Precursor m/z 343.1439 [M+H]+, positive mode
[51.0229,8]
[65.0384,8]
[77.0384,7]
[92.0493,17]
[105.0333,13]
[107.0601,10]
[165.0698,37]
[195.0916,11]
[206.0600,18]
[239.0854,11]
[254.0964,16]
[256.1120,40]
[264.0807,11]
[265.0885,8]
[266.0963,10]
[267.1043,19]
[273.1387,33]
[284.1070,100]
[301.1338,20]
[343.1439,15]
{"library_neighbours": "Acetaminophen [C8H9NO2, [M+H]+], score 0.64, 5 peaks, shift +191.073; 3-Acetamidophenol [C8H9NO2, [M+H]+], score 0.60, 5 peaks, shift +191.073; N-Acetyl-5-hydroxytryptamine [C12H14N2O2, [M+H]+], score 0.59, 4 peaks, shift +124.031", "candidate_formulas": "C12H16F2N8O2 (+0.6 ppm), C22H18N2O2 (-0.6 ppm), C13H27ClN2O4S (-4.0 ppm), C11H21ClF2N6O2 (-4.8 ppm); 34 CHNOPSFCl formulas within 5 ppm", "formula": "C22H18N2O2", "rdbe": "15", "smiles": "CC1=NN(c2ccccc2)C(=O)C(c2ccccc2)(c2ccccc2)O1", "instrument": "Orbitrap ID-X, MSn scans merged into one pseudo-MS2", "collision_energy": "NCE 20/30/40/60 merged"}
